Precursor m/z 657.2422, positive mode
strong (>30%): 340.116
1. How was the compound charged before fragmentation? [2M+Na]+
2. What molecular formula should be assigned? C17H19NO5
3. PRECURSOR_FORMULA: C34H38N2NaO10+
4. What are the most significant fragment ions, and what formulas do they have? 340.116 C17H19NNaO5+
5. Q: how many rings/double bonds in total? 9
6. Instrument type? Bruker timsTOF Pro 2
7. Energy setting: stepped 20/40/60 eV
8. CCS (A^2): 252.2
